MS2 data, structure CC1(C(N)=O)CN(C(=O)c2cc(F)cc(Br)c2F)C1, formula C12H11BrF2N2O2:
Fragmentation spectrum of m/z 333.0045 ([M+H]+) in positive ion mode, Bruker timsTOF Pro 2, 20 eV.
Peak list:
333.0046 (999), 218.9260 (791), 287.9832 (294), 303.9776 (227), 116.0710 (140), 86.0604 (113), 247.9537 (50)
